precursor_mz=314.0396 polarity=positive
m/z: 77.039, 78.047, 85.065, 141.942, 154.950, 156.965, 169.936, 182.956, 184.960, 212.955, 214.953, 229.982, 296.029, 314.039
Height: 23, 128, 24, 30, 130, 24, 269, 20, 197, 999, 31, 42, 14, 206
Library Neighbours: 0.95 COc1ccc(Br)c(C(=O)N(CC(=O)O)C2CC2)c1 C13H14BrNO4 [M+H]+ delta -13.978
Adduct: [M+H]+
Neutral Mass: 313.0314
Formula: C13H16BrNO3
Smiles: COc1ccc(Br)c(C(=O)NCC2CCCO2)c1
Instrument: Bruker timsTOF Pro 2
Collision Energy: 20/40/60 eV combined
Ccs: 160.0
